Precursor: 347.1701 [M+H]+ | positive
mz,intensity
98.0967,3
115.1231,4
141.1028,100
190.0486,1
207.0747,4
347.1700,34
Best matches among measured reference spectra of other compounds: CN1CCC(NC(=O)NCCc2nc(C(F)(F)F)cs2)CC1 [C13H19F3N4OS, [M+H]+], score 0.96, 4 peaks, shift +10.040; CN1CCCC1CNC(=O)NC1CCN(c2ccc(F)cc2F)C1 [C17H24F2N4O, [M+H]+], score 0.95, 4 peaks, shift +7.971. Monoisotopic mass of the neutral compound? 346.1617. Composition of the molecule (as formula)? C15H21F3N4O2. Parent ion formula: C15H22F3N4O2+. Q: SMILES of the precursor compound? O=C(NCc1ccc(OCC(F)(F)F)nc1)NCC1CCNCC1. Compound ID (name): 1-[(piperidin-4-yl)methyl]-3-{[6-(2,2,2-trifluoroethoxy)pyridin-3-yl]methyl}urea. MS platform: Bruker timsTOF Pro 2. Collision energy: 20 eV. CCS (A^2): 171.4.
